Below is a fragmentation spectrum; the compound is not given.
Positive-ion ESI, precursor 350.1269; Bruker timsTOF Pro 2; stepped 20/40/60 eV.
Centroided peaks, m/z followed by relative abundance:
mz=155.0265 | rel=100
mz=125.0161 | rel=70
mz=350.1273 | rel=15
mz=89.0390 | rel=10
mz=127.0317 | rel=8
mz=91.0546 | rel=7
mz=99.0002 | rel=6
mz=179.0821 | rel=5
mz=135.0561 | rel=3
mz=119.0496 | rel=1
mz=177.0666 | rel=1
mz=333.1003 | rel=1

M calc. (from [M+H]+): 350.1269 - 1.0073 = 349.1196 Da
Even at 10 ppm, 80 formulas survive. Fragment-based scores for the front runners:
C12H17F2N5O5 -0.4 ppm, 100%
C17H20ClN3O3 +0.9 ppm, 100%
C16H20N3O4P +1.4 ppm, 100%
C15H16FN5O4 +2.8 ppm, 100%
Coverage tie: C17H20ClN3O3 and C12H17F2N5O5. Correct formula C17H20ClN3O3, mass error +0.9 ppm, RDBE 9.
Consistent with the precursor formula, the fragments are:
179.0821 C9H11N2O2+, loss of C8H10ClNO
155.0265 C8H8ClO+, loss of C9H13N3O2
127.0317 C7H8Cl+, loss of C10H13N3O3
125.0161 C7H6Cl+, loss of C10H15N3O3; chlorobenzyl
99.0002 C5H4Cl+, loss of C12H17N3O3
91.0546 C7H7+, loss of C10H14ClN3O3; benzyl/tropylium
89.0390 C7H5+, loss of C10H16ClN3O3
Bond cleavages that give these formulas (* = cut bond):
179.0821 *C(=O)c1n[nH]c2c1CC(C)OC2C
155.0265 *Cc1cccc(Cl)c1OC
127.0317 *Cc1cccc(Cl)c1*
125.0161 *Cc1cccc(Cl)c1*
The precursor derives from rac-(5R,7S)-N-[(3-chloro-2-methoxyphenyl)methyl]-5,7-dimethyl-1H,4H,5H,7H-pyrano[3,4-c]pyrazole-3-carboxamide (C17H20ClN3O3), SMILES [nH]1nc(C(=O)NCc2cccc(Cl)c2OC)c2c1C(C)OC(C)C2.
